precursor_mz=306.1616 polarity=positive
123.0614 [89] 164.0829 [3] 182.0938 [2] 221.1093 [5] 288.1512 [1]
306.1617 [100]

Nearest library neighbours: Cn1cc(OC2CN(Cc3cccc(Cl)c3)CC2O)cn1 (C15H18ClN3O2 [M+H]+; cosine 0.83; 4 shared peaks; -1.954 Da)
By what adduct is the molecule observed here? [M+H]+
Elemental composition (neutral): C16H20FN3O2
Q: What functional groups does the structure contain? alcohol, tertiary amine, benzene ring, pyrrolidine, pyrazole, aryl fluoride
Connectivity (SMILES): Cc1cc(CN2CC(O)C(Oc3cnn(C)c3)C2)ccc1F
Instrument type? Bruker timsTOF Pro 2
CE: 20 eV
CCS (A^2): 176.0
